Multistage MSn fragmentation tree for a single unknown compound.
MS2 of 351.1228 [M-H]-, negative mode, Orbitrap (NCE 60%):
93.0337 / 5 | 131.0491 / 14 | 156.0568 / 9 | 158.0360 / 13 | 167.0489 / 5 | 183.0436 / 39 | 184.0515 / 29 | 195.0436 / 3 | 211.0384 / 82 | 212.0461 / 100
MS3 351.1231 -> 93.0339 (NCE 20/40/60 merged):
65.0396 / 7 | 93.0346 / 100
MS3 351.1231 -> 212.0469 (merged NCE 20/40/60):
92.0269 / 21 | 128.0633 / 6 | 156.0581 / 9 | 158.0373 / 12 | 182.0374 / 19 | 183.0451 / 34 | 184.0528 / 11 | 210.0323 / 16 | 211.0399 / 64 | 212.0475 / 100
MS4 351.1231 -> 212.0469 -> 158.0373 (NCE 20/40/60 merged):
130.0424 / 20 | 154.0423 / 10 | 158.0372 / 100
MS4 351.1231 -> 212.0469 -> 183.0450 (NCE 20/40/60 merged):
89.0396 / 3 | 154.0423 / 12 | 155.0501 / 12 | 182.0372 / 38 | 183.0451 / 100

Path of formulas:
C21H19O5- -(C15H14O4)-> C6H5O-
C21H19O5- -(C8H11O2)-> C13H8O3- -(C3H2O)-> C10H6O2-
C21H19O5- -(C8H11O2)-> C13H8O3- -(CHO)-> C12H7O2-
FORMULA: C21H20O5
NAME: 5-(4-(4-(Prop-2-yn-1-yloxy)benzoyl)phenoxy)pentanoic acid
SMILES: C#CCOc1ccc(C(=O)c2ccc(OCCCCC(=O)O)cc2)cc1
